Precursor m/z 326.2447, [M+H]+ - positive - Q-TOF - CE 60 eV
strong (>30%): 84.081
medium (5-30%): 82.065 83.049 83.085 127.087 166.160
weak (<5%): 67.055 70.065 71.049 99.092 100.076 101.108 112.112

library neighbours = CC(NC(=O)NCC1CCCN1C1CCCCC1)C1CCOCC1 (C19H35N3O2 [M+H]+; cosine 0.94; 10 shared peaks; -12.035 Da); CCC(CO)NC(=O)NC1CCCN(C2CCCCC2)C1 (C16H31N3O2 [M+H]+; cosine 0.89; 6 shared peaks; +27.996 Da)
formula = C17H31N3O3
fragments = 166.160 C11H20N+, 127.087 C6H11N2O+, 84.081 C5H10N+, 83.085 C6H11+, 83.049 C5H7O+
smiles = O=C(NCC1CCCN1C1CCCCC1)NCC1(O)CCOC1
